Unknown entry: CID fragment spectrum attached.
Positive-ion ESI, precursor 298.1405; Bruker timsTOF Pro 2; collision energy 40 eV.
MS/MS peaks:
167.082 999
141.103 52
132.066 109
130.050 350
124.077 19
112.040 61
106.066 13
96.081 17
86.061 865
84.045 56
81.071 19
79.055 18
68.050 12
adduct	[M+H]+
formula	C13H19N3O5
name	4-[(5-tert-butyl-1,2-oxazol-3-yl)carbamoyl]morpholine-2-carboxylic acid
smiles	CC(C)(C)c1cc(NC(=O)N2CCOC(C(=O)O)C2)no1
